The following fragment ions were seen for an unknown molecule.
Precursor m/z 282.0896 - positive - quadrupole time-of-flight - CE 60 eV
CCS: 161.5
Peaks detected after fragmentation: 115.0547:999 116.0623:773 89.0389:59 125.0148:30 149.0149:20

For [M+H]+ the neutral molecule weighs 282.0896 - 1.0073 = 281.0823.
Formula: C14H16ClNO3, +1.6 ppm, RDBE 7 (one of 32 candidates at 10 ppm).
Peak-by-peak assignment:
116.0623 C9H8+, loss of C5H9ClNO3
115.0547 C9H7+, loss of C5H10ClNO3
89.0389 C7H5+, loss of C7H12ClNO3
Cleavage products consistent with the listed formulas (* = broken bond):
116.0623 *c1cccc(C2(*)CC2)c1
115.0547 *c1cccc(C2(*)CC2)c1
Taken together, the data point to CCN(CC(=O)O)C(=O)C1(c2cccc(Cl)c2)CC1 (C14H16ClNO3).
